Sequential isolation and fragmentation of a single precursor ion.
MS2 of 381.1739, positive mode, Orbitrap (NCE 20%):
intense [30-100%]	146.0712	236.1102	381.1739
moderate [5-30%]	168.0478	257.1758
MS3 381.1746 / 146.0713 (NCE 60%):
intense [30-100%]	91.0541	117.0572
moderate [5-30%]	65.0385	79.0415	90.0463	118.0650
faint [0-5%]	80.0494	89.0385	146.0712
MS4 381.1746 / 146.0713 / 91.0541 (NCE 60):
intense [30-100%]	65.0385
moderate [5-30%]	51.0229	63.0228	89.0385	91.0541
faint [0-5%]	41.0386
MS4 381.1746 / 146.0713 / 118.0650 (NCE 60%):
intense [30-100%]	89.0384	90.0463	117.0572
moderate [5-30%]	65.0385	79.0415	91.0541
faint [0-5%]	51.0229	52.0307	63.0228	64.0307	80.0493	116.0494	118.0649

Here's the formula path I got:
C21H25N4OS+, minus C13H17NOS gives C8H8N3+, minus CHN3 gives C7H7+
C21H25N4OS+, minus C13H17NOS gives C8H8N3+, minus N2 gives C8H8N+
Give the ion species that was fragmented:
[M+H]+
Give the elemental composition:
C21H24N4OS
SMILES:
O=C(Cc1cccs1)N(CCn1ccc(-c2ccncc2)n1)C1CCCC1
